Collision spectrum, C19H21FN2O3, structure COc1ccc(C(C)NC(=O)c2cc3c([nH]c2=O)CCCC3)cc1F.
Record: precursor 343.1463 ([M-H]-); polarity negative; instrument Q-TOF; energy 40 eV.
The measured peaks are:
s >30%:
138.0365 148.0778 152.0519 313.1009
m 5-30%:
120.0450 147.0686 343.1473
w <5%:
125.0407 146.0616 173.0714
Ion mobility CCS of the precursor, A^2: 192.0
